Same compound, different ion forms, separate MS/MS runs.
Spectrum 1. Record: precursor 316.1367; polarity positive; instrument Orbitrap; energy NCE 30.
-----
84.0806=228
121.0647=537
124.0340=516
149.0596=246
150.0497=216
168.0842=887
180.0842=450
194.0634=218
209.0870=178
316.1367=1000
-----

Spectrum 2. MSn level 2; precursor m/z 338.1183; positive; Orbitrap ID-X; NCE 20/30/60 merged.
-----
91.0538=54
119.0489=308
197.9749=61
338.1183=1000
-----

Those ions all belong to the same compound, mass 315.1294 from 316.1367 as [M+H]+; 315.1291 from 338.1183 as [M+Na]+.
Question: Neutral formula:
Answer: C18H21NO2S
Question: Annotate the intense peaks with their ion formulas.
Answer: from the [M+Na]+ precursor, 119.0489 C8H7O+, 91.0538 C7H7+
Question: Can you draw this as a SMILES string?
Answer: Cc1ccccc1OCC(=O)N1CCC(c2ccsc2)CC1
